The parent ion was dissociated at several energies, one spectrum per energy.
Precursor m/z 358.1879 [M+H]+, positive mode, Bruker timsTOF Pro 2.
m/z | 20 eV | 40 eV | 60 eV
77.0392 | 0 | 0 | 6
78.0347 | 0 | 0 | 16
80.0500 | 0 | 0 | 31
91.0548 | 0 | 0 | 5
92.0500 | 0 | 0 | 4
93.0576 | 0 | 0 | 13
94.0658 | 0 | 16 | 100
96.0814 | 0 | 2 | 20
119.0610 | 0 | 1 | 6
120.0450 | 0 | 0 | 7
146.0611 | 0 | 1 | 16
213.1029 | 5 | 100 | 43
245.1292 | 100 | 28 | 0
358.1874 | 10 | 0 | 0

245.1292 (C14H17N2O2+) rules the low-energy spectrum, and 94.0658 (C6H8N+) rules the high-energy one.
Q: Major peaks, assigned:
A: 245.1292 C14H17N2O2+, 213.1029 C13H13N2O+, 146.0611 C9H8NO+, 96.0814 C6H10N+, 94.0658 C6H8N+, 93.0576 C6H7N+, 80.0500 C5H6N+, 78.0347 C5H4N+
Q: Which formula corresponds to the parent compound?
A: C18H23N5O3
Q: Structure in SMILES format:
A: CCn1c(C2CC(OC)CN2CCOc2ccccc2C#N)n[nH]c1=O
